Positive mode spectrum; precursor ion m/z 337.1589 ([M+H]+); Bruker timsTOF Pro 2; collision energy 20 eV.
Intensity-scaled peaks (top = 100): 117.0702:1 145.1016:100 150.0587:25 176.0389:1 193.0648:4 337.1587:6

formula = C17H24N2O3S
groups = sulfone; urea; benzene ring
smiles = CC1CS(=O)(=O)CCN1C(=O)NC1CCCCc2ccccc21
